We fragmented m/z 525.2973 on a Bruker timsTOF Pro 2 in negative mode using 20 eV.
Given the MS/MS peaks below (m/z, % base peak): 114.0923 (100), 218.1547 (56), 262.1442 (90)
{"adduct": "[2M-H]-", "precursor_ion": "C30H41N2O6-", "fragments": "262.1442 C15H20NO3-; 218.1547 C14H20NO-; 114.0923 C6H12NO-", "formula": "C15H21NO3", "smiles": "CC(C)(C)CC(=O)NCc1ccc(CC(=O)O)cc1"}
